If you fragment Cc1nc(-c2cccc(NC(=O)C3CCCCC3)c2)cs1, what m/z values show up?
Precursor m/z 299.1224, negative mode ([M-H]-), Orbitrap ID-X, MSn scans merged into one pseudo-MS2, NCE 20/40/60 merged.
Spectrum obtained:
- s [> 30 %]: 189.0488 [C10H9N2S-]	299.1221 [C17H19N2OS-]	148.0225
- m [5–30 %]: 258.0955 [C15H16NOS-]	147.0148	56.9803
- w [≤ 5 %]: 80.9804 [C4HS-]	131.9913	107.0373	120.0039
